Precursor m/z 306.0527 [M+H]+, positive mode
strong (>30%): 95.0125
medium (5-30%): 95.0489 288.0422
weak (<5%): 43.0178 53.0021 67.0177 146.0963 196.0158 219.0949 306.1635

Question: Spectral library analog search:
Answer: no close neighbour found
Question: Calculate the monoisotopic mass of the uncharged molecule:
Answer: 305.0455
Question: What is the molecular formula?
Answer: C15H12ClNO4
Question: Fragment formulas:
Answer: 288.0422 C15H11ClNO3+; 95.0489 C6H7O+; 95.0125 C5H3O2+; 67.0177 C4H3O+
Question: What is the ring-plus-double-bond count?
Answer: 10
Question: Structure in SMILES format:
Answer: Cc1ccc(Cl)c2c1NC(=O)C2(O)CC(=O)c1ccco1
Question: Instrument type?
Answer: Orbitrap ID-X, MSn scans merged into one pseudo-MS2
Question: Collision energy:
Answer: merged NCE 15/20/40/60
